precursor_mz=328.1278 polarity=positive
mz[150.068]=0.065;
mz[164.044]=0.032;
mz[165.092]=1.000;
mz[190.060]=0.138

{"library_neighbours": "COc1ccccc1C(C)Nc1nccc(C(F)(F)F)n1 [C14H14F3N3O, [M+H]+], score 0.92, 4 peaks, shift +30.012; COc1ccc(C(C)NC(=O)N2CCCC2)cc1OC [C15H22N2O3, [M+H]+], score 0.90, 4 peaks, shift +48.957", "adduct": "[M+H]+", "neutral_mass": "327.1195", "formula": "C15H16F3N3O2", "fragments": "190.060 C7H7F3N3+; 165.092 C10H13O2+; 164.044 C5H5F3N3+", "smiles": "COc1ccc(OC)c(C(C)Nc2nccc(C(F)(F)F)n2)c1", "instrument": "Bruker timsTOF Pro 2", "collision_energy": "20 eV", "ccs": "172.5"}
